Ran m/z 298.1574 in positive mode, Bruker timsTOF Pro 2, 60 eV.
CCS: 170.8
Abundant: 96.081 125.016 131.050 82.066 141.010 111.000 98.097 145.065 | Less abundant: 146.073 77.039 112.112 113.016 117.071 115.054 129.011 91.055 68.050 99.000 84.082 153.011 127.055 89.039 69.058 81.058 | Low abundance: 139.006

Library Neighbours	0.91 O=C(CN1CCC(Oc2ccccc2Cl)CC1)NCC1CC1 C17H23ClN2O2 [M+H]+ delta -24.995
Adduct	[M+H]+
Candidate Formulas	C9H24ClN7S (-0.4 ppm), C16H24ClNO2 (+1.9 ppm), C15H24NO3P (+2.5 ppm); 22 CHNOPSFCl formulas within 10 ppm
Formula	C16H24ClNO2
Fragments	145.065 C10H9O+, 141.010 C7H6ClO+, 131.050 C9H7O+, 125.016 C7H6Cl+, 111.000 C6H4Cl+, 98.097 C6H12N+, 96.081 C6H10N+, 82.066 C5H8N+
Rdbe	5
Name	4-[4-(2-chlorophenoxy)piperidin-1-yl]-2-methylbutan-2-ol
Smiles	c1(OC2CCN(CCC(C)(C)O)CC2)ccccc1Cl
